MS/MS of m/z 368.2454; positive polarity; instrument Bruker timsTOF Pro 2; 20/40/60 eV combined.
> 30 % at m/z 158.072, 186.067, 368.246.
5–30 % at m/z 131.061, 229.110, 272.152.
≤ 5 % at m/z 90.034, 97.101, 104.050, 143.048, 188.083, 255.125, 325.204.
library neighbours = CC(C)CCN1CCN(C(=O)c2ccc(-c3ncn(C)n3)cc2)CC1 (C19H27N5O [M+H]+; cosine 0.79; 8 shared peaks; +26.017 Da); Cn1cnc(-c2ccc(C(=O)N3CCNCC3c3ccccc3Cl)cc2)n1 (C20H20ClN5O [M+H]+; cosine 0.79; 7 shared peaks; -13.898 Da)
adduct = [M+H]+
formula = C21H29N5O
fragments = 272.152 C14H18N5O+; 229.110 C12H13N4O+; 188.083 C10H10N3O+; 186.067 C10H8N3O+; 158.072 C9H8N3+; 131.061 C8H7N2+
name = 1-[5-(1-methyl-1H-pyrazol-4-yl)pyridine-3-carbonyl]-4-(4-methylcyclohexyl)piperazine
smiles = CC1CCC(N2CCN(C(=O)c3cncc(-c4cnn(C)c4)c3)CC2)CC1
